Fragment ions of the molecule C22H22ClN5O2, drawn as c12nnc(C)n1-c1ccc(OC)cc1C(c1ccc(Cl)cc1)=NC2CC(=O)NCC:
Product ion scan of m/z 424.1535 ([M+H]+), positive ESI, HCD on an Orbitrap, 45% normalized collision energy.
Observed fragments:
strong (>30%): 310.074 337.085
medium (5-30%): 270.068 285.079 302.117 311.082 323.095 336.089 338.093 351.098 379.095 424.154
weak (<5%): 137.015 312.090
